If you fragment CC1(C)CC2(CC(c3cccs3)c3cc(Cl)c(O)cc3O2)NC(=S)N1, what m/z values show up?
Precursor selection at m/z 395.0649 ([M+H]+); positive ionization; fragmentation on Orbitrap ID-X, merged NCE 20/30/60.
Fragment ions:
#MZ	abundance	Annotation
81.069	13	C6H9+
97.010	15	C5H5S+
100.021	15	C4H6NS+
235.052	10	C13H12ClO2+
238.993	69	C11H8ClO2S+
251.067	21	C12H15N2S2+
319.055	100	C17H16ClO2S+
395.065	33	C18H20ClN2O2S2+
